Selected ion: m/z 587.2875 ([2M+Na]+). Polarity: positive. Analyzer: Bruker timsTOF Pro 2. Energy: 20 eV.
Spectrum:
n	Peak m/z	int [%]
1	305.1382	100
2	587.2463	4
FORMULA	C16H18N4O
FRAGMENTS	305.1382 C16H18N4NaO+
